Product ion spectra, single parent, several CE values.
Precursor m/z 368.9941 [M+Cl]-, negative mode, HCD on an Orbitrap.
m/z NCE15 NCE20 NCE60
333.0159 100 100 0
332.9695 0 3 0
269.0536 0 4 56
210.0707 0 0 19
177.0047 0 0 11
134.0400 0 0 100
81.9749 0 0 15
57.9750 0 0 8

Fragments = 333.0159 C15H10FN2O2S2-
Formula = C15H11FN2O2S2
Smiles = NS(=O)(=O)c1ccc(-c2sncc2-c2ccc(F)cc2)cc1
